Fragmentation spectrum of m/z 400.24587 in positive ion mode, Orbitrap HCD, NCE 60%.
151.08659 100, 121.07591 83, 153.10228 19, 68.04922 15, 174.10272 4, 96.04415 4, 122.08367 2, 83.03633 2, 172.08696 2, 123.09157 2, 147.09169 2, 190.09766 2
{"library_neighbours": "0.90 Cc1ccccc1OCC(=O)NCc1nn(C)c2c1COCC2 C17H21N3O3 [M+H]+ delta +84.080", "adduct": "[M+H]+", "neutral_mass": "399.2383", "candidate_formulas": "C18H38ClNO6 (-0.4 ppm), C20H29N7O2 (+0.8 ppm), C14H35Cl2N9 (-1.6 ppm), C20H37N3OS2 (+2.0 ppm); 24 CHNOPSFCl formulas within 5 ppm", "formula": "C20H29N7O2", "precursor_ion": "C20H30N7O2+", "fragments": "174.10272 C10H12N3+; 153.10228 C8H13N2O+; 151.08659 C8H11N2O+; 121.07591 C7H9N2+; 68.04922 C4H6N+", "groups": "amide, secondary amine, pyrrolidine, pyrazole, pyrimidine", "smiles": "CNC(=O)c1nc(C)c(C)c(N2CCC(NCc3nn(C)c4c3COCC4)C2)n1"}
